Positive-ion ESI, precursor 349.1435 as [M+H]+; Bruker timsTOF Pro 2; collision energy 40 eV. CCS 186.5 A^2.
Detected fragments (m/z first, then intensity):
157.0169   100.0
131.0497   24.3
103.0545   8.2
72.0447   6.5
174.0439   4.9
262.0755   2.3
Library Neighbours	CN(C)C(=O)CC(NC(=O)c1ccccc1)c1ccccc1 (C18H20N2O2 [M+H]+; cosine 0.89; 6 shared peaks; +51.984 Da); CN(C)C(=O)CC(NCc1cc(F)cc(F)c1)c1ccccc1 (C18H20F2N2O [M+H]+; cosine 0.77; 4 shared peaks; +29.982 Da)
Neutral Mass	348.1353
Formula	C17H21ClN4O2
Fragments	174.0439 C6H9ClN3O+, 157.0169 C6H6ClN2O+, 131.0497 C9H7O+, 103.0545 C8H7+, 72.0447 C3H6NO+
Groups	amide; benzene ring; pyrazole; aryl chloride
Smiles	c1cccc(C(CC(=O)N(C)C)NC(=O)c2nn(C)c(C)c2Cl)c1
